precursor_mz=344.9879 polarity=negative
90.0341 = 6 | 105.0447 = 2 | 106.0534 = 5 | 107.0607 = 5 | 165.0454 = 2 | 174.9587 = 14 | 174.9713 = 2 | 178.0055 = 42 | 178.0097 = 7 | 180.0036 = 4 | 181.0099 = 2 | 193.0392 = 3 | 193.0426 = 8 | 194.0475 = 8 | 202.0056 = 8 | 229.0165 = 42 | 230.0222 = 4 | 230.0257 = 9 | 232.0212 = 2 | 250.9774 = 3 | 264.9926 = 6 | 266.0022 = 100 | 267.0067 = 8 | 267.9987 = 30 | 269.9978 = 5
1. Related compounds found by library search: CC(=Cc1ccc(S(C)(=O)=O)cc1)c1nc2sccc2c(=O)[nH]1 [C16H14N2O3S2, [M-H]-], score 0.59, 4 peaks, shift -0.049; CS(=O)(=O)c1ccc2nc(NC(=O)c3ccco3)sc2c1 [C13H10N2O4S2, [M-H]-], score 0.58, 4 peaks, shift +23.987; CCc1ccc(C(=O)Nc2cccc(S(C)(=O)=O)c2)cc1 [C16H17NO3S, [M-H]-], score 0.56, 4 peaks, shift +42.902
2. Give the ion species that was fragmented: [M-H]-
3. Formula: C13H12Cl2N2O3S
4. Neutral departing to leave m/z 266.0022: CH2ClNO
5. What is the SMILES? COc1c(S(=O)(=O)Nc2ncccc2C)ccc(Cl)c1Cl
6. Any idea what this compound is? 3,4-dichloro-2-methoxy-N-(3-methylpyridin-2-yl)benzene-1-sulfonamide
7. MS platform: Bruker timsTOF Pro 2
8. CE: 40 eV
9. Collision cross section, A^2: 172.1
